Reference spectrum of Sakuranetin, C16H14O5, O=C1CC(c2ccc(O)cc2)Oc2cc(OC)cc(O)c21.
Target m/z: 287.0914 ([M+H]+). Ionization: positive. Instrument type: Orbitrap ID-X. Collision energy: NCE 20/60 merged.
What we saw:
INTENSE (> 30 %): m/z 91.0540 119.0490 147.0441 167.0340 287.0918
MODERATE (5–30 %): m/z 67.0176 95.0489 111.0439 185.0446
FAINT (≤ 5 %): m/z 68.9968 107.0490
